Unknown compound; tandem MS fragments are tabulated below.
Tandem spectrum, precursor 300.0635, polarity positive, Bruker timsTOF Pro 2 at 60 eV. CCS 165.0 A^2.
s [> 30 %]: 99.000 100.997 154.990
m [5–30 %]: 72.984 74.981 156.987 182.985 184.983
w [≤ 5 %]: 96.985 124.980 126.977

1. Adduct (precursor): [M+H]+
2. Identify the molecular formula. C13H14ClNO5
3. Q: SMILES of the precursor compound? COC(=O)C(C)(C)NC(=O)c1cc(Cl)c2c(c1)OCO2
4. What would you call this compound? methyl 2-[(7-chloro-1,3-dioxaindan-5-yl)formamido]-2-methylpropanoate
